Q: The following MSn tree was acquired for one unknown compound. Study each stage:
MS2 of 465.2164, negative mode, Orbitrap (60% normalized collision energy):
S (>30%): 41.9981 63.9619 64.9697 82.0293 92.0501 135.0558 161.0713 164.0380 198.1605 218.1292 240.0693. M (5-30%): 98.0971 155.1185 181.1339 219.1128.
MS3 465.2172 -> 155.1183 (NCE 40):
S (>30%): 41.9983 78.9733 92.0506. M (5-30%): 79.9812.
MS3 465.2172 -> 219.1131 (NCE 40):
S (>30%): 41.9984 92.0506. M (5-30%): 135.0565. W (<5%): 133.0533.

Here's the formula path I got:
C22H33N4O5S- -(C14H18N2O4S)-> C8H15N2O-
Adduct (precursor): [M-H]-. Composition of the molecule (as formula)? C22H34N4O5S. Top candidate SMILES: O=S(=O)(NCC1CCCO1)c1ccc(C(=O)N2CCN(CC(=O)NC(C)CC)CC2)cc1.
